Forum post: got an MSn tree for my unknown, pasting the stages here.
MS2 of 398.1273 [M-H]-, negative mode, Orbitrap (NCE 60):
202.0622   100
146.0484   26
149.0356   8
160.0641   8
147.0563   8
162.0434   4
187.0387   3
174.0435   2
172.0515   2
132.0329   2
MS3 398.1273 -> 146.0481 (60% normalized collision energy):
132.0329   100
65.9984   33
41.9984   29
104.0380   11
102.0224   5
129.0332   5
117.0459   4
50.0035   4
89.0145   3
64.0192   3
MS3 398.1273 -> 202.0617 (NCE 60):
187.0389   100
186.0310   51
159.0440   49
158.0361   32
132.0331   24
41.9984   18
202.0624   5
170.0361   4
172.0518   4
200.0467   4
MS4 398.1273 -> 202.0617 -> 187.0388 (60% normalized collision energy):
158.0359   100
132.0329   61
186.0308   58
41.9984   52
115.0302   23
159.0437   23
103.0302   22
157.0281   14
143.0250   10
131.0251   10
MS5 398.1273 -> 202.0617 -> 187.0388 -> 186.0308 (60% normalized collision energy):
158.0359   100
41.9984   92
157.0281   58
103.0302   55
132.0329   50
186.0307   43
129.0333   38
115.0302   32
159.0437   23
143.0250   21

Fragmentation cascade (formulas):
C21H21ClN3O3- -(C11H13ClO)-> C10H8N3O2- -(CH3)-> C9H5N3O2- -(H)-> C9H4N3O2-
Top-ranked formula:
C21H22ClN3O3
Output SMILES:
Cn1c(=O)[nH]c2ccc(C(=O)NCC3(c4ccccc4Cl)CCOCC3)cc21
